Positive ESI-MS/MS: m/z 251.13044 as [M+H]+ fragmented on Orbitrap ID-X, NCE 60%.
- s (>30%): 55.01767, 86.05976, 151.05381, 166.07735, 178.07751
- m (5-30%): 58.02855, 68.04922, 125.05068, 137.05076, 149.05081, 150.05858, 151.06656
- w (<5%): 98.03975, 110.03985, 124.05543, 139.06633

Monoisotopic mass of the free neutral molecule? 250.1230
Annotated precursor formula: C12H16FN4O+
Determine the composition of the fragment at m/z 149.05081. C8H6FN2+
Based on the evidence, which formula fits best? C12H15FN4O
What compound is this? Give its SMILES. Cn1c(NCCC(=O)NC)nc2ccc(F)cc21
